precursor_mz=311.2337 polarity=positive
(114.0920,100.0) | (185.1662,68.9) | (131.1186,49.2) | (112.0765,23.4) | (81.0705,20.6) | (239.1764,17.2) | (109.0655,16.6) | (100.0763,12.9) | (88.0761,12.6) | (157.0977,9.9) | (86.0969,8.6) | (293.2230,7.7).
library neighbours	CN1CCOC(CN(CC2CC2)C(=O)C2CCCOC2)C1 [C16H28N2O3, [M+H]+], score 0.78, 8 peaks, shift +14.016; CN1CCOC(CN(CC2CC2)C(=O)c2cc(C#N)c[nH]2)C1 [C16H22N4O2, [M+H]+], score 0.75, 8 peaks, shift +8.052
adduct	[M+H]+
neutral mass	310.2256
candidate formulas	C17H30N2O3 (+2.5 ppm), C15H32F2N2S (+3.2 ppm), C12H31ClN6O (+5.3 ppm), C15H27FN6 (-5.5 ppm), C17H33ClF2 (+8.2 ppm); 11 CHNOPSFCl formulas within 10 ppm
formula	C17H30N2O3
diagnostic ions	100.0763 = methylene-morpholinium
groups	amide; alcohol; tertiary amine; morpholine
smiles	C1(O)(CC(=O)N(CC2CC2)CC2CN(C)CCO2)CCCC1
instrument	Bruker timsTOF Pro 2
collision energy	40 eV
ccs	172.6
